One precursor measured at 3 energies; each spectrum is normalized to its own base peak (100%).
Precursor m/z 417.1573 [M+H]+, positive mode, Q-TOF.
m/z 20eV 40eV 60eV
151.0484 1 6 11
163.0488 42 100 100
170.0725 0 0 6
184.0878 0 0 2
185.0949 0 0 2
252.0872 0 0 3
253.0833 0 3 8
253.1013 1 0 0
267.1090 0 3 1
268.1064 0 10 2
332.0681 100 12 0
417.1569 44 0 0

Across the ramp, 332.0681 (C13H13F3N3O2S+) is the base peak at the low end and 163.0488 (C6H6F3N2+) at the high end.
- Peak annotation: 332.0681 C13H13F3N3O2S+, 268.1064 C13H13F3N3+, 163.0488 C6H6F3N2+, 151.0484 C5H6F3N2+
- What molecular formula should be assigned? C18H23F3N4O2S
- Annotation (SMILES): Cc1ccc(S(=O)(=O)N2CCCCC2)cc1NCc1nccn1CC(F)(F)F
- What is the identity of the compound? 2-methyl-5-(piperidine-1-sulfonyl)-N-{[1-(2,2,2-trifluoroethyl)-1H-imidazol-2-yl]methyl}aniline
